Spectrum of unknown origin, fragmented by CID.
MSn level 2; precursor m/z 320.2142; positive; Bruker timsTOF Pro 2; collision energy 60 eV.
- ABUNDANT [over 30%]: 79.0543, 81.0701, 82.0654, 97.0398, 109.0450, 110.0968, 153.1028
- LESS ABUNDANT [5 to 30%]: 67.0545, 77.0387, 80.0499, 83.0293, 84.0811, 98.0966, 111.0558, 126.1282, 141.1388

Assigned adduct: [M+H]+. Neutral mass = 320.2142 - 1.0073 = 319.2069 Da.
Accurate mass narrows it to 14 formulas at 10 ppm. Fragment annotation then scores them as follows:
C15H27F2N3O2 -0.7 ppm, 80%
C18H26FN3O +2.9 ppm, 100%
C10H25N9O3 -3.5 ppm, 78%
C15H30FN3OS -7.6 ppm, 80%
C13H29N5O2S +8.5 ppm, 78%
The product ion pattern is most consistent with C18H26FN3O (mass error +2.9 ppm, RDBE 7).
Consistent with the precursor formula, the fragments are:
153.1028 C8H13N2O+, loss of C10H14FN
110.0968 C7H12N+, loss of C11H15FN2O
109.0450 C7H6F+, loss of C11H21N3O; fluorobenzyl
97.0398 C4H5N2O+, loss of C14H22FN
82.0654 C5H8N+, loss of C13H19FN2O
81.0701 C6H9+, loss of C12H18FN3O
79.0543 C6H7+, loss of C12H20FN3O
Cleaved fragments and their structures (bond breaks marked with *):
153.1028 *C(=O)N1CCC2CCC(C1)N2*
110.0968 *C1CCC(*)N1C(C)C
109.0450 *Cc1cccc(F)c1
79.0543 *c1cccc(*)c1
Verdict: CC(C)N1C2CCC1CN(C(=O)NCc1cccc(F)c1)CC2 (formula C18H26FN3O).
